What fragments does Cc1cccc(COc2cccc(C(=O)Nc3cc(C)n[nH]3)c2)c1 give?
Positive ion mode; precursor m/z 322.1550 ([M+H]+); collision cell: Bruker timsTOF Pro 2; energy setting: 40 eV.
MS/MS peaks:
77.0394 (5, C6H5+), 79.0550 (6, C6H7+), 103.0548 (5, C8H7+), 105.0705 (100, C8H9+), 121.0290 (8, C7H5O2+), 169.1015 (2, C13H13+), 171.0797 (11), 179.0858 (4, C14H11+), 199.0746 (8), 225.0917 (4, C15H13O2+), 304.1451 (3, C19H18N3O+)
